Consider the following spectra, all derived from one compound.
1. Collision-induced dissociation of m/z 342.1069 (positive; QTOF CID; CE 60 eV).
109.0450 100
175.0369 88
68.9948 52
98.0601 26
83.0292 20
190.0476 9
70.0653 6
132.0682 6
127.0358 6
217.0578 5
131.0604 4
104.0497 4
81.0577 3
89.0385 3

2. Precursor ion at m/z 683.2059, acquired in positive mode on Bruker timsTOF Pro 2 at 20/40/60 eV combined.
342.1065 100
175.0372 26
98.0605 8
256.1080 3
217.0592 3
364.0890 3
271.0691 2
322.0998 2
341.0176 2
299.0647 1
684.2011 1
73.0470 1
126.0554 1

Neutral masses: 341.0996 from 342.1069 as [M+H]+; 341.0993 from 683.2059 as [2M+H]+.
So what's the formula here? C15H14F3N3O3. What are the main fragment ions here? from the [2M+H]+ precursor, 342.1065 C15H15F3N3O3+; 256.1080 C14H14N3O2+; 98.0605 C5H8NO+. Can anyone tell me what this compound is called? 1-methyl-4-(3-{[4-(trifluoromethoxy)phenyl]methyl}-1,2,4-oxadiazol-5-yl)pyrrolidin-2-one. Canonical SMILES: CN1CC(c2nc(Cc3ccc(OC(F)(F)F)cc3)no2)CC1=O.
